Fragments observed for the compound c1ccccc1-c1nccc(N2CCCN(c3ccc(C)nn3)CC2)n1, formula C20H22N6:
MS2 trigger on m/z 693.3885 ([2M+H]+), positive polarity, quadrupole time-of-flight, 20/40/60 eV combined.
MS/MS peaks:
#m/z,Int.,Annotation
150.103,13,C8H12N3+
176.116,4,
347.199,100,C20H23N6+
